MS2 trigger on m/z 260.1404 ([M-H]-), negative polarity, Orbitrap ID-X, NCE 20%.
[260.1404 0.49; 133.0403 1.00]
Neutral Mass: 261.1477
Formula: C14H19N3O2
Groups: amide, nitrile, pyridine
Smiles: [nH]1c(C(=O)NCCCC(C)C)c(C)cc(C#N)c1=O
